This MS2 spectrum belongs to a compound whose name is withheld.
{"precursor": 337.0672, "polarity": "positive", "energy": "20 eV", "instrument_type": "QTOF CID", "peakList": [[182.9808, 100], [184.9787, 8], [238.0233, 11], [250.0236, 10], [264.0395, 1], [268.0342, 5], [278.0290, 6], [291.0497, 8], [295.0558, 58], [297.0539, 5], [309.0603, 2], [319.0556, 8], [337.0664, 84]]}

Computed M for [M+H]+: 337.0672 - 1.0073 = 336.0599
Elemental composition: C14H17BrN4O, +4.0 ppm, RDBE 8.
Assign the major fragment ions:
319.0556 C14H16BrN4+, loss of water (H2O)
295.0558 C12H16BrN4+, loss of ketene (C2H2O)
278.0290 C12H13BrN3+, loss of C2H5NO
182.9808 C8H8Br+, loss of C6H10N4O
Which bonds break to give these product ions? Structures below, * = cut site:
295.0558 *NCCc1cn(Cc2cccc(C)c2Br)nn1
278.0290 *CCc1cn(Cc2cccc(C)c2Br)nn1
182.9808 *Cc1cccc(C)c1Br
Identity: N-(2-{1-[(2-bromo-3-methylphenyl)methyl]-1H-1,2,3-triazol-4-yl}ethyl)acetamide, C14H17BrN4O, structure CC(=O)NCCc1cn(Cc2cccc(C)c2Br)nn1.
Other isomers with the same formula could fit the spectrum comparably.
